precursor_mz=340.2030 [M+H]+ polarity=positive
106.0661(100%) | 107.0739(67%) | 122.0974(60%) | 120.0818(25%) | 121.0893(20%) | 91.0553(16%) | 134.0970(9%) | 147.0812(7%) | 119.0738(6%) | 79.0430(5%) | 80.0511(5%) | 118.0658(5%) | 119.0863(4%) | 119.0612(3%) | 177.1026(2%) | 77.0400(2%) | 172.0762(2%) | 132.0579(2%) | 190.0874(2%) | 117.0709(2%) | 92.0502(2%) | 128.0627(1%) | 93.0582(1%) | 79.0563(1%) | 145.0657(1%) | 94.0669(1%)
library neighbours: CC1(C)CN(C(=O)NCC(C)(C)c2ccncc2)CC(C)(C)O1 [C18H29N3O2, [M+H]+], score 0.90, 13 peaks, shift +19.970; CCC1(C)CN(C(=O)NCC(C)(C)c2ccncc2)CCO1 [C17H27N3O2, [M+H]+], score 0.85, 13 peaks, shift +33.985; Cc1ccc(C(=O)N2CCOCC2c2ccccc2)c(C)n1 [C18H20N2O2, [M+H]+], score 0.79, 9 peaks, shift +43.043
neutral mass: 339.1947
formula: C20H25N3O2
smiles: CC(C)(CNC(=O)NCC1CCOc2ccccc21)c1ccncc1
instrument: Bruker timsTOF Pro 2
collision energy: 60 eV
ccs: 173.3
